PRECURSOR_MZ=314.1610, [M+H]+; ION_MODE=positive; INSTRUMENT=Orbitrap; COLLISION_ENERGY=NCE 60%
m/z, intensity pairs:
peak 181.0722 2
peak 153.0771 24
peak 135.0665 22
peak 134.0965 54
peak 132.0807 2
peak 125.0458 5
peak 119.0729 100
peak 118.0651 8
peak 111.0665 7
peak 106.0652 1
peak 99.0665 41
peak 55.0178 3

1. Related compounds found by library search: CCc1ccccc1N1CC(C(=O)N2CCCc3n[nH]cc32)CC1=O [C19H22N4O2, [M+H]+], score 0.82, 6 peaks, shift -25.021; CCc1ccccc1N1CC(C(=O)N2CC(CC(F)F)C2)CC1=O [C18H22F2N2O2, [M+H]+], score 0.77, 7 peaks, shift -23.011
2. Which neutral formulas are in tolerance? C12H24FNO7 (+0.1 ppm), C16H19N5O2 (-0.5 ppm), C11H20ClN9 (+2.2 ppm); 13 CHNOPSFCl formulas within 5 ppm
3. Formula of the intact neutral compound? C16H19N5O2
4. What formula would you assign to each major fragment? 153.0771 C6H9N4O+, 135.0665 C6H7N4+, 134.0965 C9H12N+, 119.0729 C8H9N+, 99.0665 C3H7N4+
5. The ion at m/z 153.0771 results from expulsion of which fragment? C10H11NO
6. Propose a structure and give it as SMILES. c1cccc(CC)c1N1CC(C(=O)Nc2n[nH]c(C)n2)CC1=O
